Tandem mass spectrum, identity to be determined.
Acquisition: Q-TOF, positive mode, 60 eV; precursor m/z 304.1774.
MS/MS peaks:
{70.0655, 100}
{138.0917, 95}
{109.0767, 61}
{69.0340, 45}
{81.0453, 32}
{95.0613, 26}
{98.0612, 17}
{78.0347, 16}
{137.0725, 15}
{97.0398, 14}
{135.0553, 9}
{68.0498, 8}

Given [M+H]+, one obtains M = 304.1774 - 1.0073 = 303.1701 Da.
Even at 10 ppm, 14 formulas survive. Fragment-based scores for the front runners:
C12H22FN5O3 -1.8 ppm, 98%
C15H21N5O2 +2.0 ppm, 100%
C13H26N3O3P -3.5 ppm, 98%
C12H25N5O2S -9.1 ppm, 98%
Parsimony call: C15H21N5O2 (+2.0 ppm, RDBE 8) beats C12H22FN5O3, which covers the fragments equally but needs more heteroatom kinds.
Main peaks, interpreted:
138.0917 C8H12NO+, loss of C7H10N4O
109.0767 C6H9N2+, loss of C9H13N3O2
81.0453 C4H5N2+, loss of C11H17N3O2
70.0655 C4H8N+, loss of C11H14N4O2; pyrrolinium (proline/pyrrolidine immonium)
69.0340 C4H5O+, loss of C11H17N5O
Conclusion: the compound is CCc1nc(C2CCCN2C(=O)CCCn2cccn2)no1, formula C15H21N5O2.
Isomers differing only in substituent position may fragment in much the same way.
